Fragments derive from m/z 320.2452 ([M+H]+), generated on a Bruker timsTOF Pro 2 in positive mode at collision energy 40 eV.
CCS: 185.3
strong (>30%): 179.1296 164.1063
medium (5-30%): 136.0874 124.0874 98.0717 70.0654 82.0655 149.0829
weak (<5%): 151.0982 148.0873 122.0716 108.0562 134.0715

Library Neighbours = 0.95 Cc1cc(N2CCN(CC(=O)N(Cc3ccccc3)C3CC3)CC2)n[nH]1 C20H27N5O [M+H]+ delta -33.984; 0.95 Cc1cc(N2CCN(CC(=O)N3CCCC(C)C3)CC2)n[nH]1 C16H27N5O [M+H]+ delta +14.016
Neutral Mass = 319.2372
Formula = C17H29N5O
Precursor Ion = C17H30N5O+
Smiles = CCC1CCCCN1C(=O)CN1CCN(c2cc(C)[nH]n2)CC1
